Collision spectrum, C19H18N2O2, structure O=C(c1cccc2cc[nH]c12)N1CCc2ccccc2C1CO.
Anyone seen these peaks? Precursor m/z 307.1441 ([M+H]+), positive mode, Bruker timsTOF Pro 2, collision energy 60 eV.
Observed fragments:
m/z 89.0387 | rel_int 20 | label C7H5+; m/z 116.0497 | rel_int 100 | label C8H6N+
m/z 128.0621 | rel_int 3 | label C10H8+; m/z 144.0445 | rel_int 9 | label C9H6NO+
CCS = 171.8
